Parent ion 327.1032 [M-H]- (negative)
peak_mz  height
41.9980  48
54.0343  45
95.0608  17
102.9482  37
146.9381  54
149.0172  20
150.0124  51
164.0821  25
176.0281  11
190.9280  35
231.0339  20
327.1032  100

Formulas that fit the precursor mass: C15H16N6OS (-0.5 ppm), C11H18F6O4 (-1.4 ppm), C9H19Cl2FN8 (+3.4 ppm), C10H20N2O10 (-4.0 ppm); 35 CHNOPSFCl formulas within 5 ppm
Proposed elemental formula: C15H16N6OS
Any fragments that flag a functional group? 41.9980 = cyanate
Give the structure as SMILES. Cc1cc(C(=O)NC2CN(c3ncnc4ccsc34)C2)n(C)n1
Instrument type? Orbitrap ID-X
CE: NCE 20/30/60 merged
